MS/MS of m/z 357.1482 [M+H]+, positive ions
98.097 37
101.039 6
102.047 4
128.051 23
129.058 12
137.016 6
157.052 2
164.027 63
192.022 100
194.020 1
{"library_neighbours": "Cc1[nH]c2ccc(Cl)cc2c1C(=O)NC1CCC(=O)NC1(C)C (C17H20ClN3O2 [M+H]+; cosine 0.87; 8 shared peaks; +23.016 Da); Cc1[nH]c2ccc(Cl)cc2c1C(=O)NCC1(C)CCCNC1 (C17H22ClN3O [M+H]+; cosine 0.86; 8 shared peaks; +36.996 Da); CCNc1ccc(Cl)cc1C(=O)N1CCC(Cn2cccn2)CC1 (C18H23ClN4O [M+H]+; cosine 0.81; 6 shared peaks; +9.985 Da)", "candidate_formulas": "C19H21ClN4O (+1.5 ppm), C16H22ClFN4O2 (-1.7 ppm), C18H22F2O5 (-7.3 ppm), C11H22ClFN6O4 (+9.6 ppm); 79 CHNOPSFCl formulas within 10 ppm", "formula": "C19H21ClN4O", "fragments": "192.022 C10H7ClNO+, 164.027 C9H7ClN+, 98.097 C6H12N+", "smiles": "Cc1[nH]c2ccc(Cl)cc2c1C(=O)N1CCC(Cn2cccn2)CC1", "instrument": "Bruker timsTOF Pro 2", "collision_energy": "60 eV", "ccs": "182.9"}
